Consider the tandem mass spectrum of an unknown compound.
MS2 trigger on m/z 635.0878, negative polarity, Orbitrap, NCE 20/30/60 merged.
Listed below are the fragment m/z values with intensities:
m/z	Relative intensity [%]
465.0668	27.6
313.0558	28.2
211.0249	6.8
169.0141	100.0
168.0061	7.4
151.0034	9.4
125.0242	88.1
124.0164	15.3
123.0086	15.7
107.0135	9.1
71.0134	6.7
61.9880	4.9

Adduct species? [M-H]-. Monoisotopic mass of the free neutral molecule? 636.0963. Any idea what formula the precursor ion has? C27H23O18-. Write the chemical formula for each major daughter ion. 465.0668 C20H17O13-, 313.0558 C13H13O9-, 169.0141 C7H5O5-, 151.0034 C7H3O4-, 125.0242 C6H5O3-, 124.0164 C6H4O3-, 123.0086 C6H3O3-, 107.0135 C6H3O2-. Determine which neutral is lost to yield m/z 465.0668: C7H6O5. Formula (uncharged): C27H24O18. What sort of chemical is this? Tannins. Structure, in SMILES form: O=C(OCC1OC(OC(=O)c2cc(O)c(O)c(O)c2)C(OC(=O)c2cc(O)c(O)c(O)c2)C(O)C1O)c1cc(O)c(O)c(O)c1. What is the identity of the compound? 1,2,6-Trigalloylglucose. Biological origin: Punica granatum, Juglans mandshurica, Oenothera laciniata, Euphorbia helioscopia and 14 more.
